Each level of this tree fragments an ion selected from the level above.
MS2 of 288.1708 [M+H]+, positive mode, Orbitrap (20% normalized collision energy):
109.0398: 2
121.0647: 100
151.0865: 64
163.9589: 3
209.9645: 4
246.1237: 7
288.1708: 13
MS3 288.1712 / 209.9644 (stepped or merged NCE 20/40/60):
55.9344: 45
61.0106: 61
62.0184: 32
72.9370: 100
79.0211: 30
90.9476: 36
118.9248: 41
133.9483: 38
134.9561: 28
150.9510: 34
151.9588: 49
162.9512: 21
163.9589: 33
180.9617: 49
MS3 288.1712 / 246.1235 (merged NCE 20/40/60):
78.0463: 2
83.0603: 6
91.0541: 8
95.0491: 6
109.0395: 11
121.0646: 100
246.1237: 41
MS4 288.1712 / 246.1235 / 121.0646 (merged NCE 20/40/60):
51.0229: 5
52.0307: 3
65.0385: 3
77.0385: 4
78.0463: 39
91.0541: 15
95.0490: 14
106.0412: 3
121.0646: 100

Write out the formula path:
C16H22N3O2+, minus C3H6 gives C13H16N3O2+, minus C5H7N3O gives C8H9O+
formula: C16H21N3O2
smiles: COc1ccc(CNC(=O)c2cnn(C(C)C)c2C)cc1
